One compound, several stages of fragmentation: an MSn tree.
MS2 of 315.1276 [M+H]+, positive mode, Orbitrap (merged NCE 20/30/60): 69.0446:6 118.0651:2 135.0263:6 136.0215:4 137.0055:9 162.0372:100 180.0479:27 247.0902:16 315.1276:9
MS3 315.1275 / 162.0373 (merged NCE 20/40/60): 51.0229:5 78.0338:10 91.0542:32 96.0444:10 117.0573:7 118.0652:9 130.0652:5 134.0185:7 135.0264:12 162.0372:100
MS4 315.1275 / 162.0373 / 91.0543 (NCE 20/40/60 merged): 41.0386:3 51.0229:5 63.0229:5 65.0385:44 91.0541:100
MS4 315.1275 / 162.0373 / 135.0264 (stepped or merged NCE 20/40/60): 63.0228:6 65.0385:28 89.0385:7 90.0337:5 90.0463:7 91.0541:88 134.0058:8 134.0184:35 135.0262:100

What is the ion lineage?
C16H19N4OS+, minus C7H11N3O gives C9H8NS+, minus CHN gives C8H7S+
{"formula": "C16H18N4OS", "name": "EiM08-39310", "smiles": "O=C(CC(c1ccsc1)n1cccc1)NCCn1ccnc1"}
